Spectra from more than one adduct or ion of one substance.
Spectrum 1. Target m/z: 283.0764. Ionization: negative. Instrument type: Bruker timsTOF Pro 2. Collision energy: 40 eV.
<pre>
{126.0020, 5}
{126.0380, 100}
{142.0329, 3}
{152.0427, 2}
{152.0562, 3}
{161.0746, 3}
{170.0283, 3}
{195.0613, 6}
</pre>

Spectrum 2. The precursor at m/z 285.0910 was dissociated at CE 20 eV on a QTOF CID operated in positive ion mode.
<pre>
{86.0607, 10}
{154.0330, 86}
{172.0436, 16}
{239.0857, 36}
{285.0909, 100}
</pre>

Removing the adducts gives 284.0837 from 283.0764 as [M-H]-; 284.0837 from 285.0910 as [M+H]+.
{"formula": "C12H16N2O4S", "fragments": "from the [M+H]+ precursor, 239.0857 C11H15N2O2S+; 154.0330 C7H8NOS+; 86.0607 C4H8NO+", "smiles": "CC(C)c1nc(C(=O)N2CCOC(C(=O)O)C2)cs1", "name": "4-[2-(propan-2-yl)-1,3-thiazole-4-carbonyl]morpholine-2-carboxylic acid"}
